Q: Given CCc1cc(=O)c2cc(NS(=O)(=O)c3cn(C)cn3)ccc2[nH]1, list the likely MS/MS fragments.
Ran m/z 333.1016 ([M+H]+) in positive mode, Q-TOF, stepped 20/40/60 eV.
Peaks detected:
abundant [> 30 %] | 188.095 [C11H12N2O+] 333.102 [C15H17N4O3S+]
less abundant [5–30 %] | 145.077 [C9H9N2+] 146.060 [C9H8NO+] 161.083 187.087 [C11H11N2O+]
low abundance [≤ 5 %] | 159.092 [C10H11N2+] 160.063 [C9H8N2O+] 160.099 173.072 [C10H9N2O+]
